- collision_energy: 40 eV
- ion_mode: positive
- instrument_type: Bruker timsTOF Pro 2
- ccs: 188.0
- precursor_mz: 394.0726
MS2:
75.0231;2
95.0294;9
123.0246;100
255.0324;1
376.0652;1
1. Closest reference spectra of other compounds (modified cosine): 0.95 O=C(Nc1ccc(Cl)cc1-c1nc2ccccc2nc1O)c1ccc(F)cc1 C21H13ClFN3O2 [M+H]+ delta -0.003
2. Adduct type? [M+H]+
3. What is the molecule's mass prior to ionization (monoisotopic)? 393.0680
4. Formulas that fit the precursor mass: C12H11F4N7O2S (+5.6 ppm), C11H13ClF5N5O3 (+6.7 ppm), C21H13ClFN3O2 (-6.9 ppm), C9H9F6N7O4 (+8.4 ppm), C14H13ClFN9S (-8.6 ppm); 174 CHNOPSFCl formulas within 10 ppm
5. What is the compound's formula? C21H13ClFN3O2
6. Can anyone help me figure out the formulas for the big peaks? 123.0246 C7H4FO+, 95.0294 C6H4F+
7. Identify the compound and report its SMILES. O=C(Nc1cc(Cl)ccc1-c1nc2ccccc2[nH]c1=O)c1ccc(F)cc1
8. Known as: N-[5-chloro-2-(3-oxo-3,4-dihydroquinoxalin-2-yl)phenyl]-4-fluorobenzamide
